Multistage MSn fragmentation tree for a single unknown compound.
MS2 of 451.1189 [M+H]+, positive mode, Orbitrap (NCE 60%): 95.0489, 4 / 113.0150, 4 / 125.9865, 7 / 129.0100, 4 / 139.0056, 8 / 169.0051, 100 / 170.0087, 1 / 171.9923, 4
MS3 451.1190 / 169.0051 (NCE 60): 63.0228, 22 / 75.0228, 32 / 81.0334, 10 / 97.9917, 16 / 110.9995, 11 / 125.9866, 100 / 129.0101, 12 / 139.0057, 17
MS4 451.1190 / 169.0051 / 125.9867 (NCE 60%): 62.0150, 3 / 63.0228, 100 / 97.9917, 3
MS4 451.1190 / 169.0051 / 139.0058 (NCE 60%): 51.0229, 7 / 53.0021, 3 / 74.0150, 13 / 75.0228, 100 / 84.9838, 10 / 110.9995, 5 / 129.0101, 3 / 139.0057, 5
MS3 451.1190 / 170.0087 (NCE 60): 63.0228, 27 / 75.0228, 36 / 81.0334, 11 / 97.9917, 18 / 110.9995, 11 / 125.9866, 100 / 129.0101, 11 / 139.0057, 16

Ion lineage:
C22H25Cl2N2O4+, minus C14H19ClN2O2 gives C8H6ClO2+, minus C2H3O gives C6H3ClO+
1. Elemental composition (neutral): C22H24Cl2N2O4
2. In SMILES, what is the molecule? O(C)c1ccc(Cl)cc1C(=O)N1CC(C)N(C(=O)c2cc(Cl)ccc2OC)CC1C
3. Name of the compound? (2,5-dimethylpiperazine-1,4-diyl)bis[(5-chloro-2-methoxyphenyl)methanone]
